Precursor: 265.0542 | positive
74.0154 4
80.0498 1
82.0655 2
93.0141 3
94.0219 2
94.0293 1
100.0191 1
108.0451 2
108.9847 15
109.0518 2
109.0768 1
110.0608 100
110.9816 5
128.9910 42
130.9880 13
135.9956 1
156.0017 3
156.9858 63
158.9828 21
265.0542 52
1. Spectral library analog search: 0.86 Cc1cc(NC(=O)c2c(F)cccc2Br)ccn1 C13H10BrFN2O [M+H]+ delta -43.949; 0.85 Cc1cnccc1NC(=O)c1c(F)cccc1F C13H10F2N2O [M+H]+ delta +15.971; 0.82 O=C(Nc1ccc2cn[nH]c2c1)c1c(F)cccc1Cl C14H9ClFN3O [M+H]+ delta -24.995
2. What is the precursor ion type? [M+H]+
3. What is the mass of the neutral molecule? 264.0466
4. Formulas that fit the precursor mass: C14H8N4S (-0.2 ppm), C13H10ClFN2O (+1.3 ppm), C11H9FN4OS (-4.5 ppm), C7H12ClF3N2O3 (-7.3 ppm), C8H10F2N4O2S (-8.8 ppm); 38 CHNOPSFCl formulas within 10 ppm
5. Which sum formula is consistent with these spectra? C13H10ClFN2O
6. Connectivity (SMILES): Cc1cnccc1NC(=O)c1ccc(Cl)cc1F
7. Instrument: Bruker timsTOF Pro 2
8. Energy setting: 20/40/60 eV combined
9. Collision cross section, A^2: 156.5
